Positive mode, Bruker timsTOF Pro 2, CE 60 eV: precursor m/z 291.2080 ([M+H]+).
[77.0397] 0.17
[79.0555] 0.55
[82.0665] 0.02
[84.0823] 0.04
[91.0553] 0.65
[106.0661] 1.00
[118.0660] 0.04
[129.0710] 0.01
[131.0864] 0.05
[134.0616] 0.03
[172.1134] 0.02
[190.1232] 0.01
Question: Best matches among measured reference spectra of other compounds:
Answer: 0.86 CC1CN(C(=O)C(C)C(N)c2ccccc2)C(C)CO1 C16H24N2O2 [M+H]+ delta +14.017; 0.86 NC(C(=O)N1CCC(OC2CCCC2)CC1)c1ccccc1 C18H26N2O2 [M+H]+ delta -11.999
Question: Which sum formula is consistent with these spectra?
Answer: C17H26N2O2
Question: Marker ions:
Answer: 91.0553 = benzyl/tropylium, 84.0823 = tetrahydropyridinium (piperidine type), 77.0397 = phenyl
Question: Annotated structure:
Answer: CC(C)COC1CCN(C(C(N)=O)c2ccccc2)CC1
